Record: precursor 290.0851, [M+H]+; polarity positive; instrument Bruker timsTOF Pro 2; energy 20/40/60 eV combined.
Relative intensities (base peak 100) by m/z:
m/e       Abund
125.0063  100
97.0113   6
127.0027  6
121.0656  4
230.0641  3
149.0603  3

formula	C15H15NO3S
smiles	c1cccc(C(NC(=O)c2ccc(C)s2)C(=O)OC)c1
